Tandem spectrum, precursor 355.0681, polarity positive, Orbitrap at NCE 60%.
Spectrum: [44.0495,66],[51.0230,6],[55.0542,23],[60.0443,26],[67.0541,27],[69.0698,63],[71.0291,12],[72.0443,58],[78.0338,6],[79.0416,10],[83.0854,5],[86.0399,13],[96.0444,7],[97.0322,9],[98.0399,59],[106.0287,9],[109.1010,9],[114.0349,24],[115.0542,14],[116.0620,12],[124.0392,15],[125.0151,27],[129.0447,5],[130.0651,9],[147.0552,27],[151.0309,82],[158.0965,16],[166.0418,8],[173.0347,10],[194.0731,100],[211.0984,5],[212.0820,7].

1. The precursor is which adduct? [M+H]+
2. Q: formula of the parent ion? C16H17ClFN2O2S+
3. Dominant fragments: 194.0731 C11H13ClN+; 151.0309 C9H8Cl+; 44.0495 C2H6N+
4. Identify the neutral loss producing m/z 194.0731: C5H4FNO2S
5. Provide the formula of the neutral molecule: C16H16ClFN2O2S
6. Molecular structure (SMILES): O=S(=O)(c1cncc(F)c1)N1CCCC1Cc1ccccc1Cl
